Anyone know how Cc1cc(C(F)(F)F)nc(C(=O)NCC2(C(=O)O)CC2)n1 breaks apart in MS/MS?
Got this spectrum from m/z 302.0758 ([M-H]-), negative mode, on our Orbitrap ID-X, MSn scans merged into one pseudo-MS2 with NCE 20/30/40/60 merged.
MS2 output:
"41.998","57" [CNO-]
"68.996","8" [CF3-]
"101.040","12"
"161.033","100" [C6H4F3N2-]
"204.039","5" [C7H5F3N3O-]
"238.080","15" [C11H10F2N3O-]
"302.075","31" [C12H11F3N3O3-]
